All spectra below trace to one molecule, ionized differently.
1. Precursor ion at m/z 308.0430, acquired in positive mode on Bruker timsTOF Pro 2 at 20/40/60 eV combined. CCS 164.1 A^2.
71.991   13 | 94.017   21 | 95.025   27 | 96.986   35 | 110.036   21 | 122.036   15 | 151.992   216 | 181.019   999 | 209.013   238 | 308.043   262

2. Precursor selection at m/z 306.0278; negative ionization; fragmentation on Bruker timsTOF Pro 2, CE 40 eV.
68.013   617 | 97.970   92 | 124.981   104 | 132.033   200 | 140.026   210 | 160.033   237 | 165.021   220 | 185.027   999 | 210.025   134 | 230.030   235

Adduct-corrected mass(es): 307.0357 from 308.0430 as [M+H]+; 307.0351 from 306.0278 as [M-H]-.
Give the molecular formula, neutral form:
C9H8F3N5O2S
Major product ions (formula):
from the [M+H]+ precursor, 209.013 C7H5N4O2S+
Candidate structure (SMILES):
O=C(CNc1nnc(-c2ccon2)s1)NCC(F)(F)F
